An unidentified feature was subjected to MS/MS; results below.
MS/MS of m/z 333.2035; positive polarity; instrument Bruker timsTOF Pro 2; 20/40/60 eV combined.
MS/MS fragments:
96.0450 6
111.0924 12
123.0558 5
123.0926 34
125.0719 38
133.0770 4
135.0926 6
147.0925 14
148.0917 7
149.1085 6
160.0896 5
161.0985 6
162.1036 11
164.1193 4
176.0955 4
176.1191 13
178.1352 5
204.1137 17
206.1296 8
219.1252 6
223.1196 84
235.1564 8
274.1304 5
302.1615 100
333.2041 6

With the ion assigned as [M+H]+, the free molecule has mass 333.2035 - 1.0073 = 332.1962.
10 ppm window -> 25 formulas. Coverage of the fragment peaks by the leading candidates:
C16H24N6O2 +0.5 ppm, 97%
C16H32N2OS2 +1.9 ppm, 72%
C15H28N2O6 +4.5 ppm, 72%
C16H24N6O2 (+0.5 ppm, RDBE 8) gives the best fit to the product ions.
Main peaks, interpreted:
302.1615 C15H20N5O2+, loss of methylamine (CH5N)
223.1196 C10H15N4O2+, loss of C6H10N2
204.1137 C11H14N3O+, loss of C5H11N3O
176.1191 C10H14N3+, loss of C6H11N3O2
147.0925 C9H11N2+, loss of C7H14N4O2
125.0719 C6H9N2O+, loss of C10H16N4O
123.0926 C7H11N2+, loss of C9H14N4O2
The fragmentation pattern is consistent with CCc1noc(CNC2CC(=O)N(C)C2c2c(C)nn(C)c2C)n1, formula C16H24N6O2.
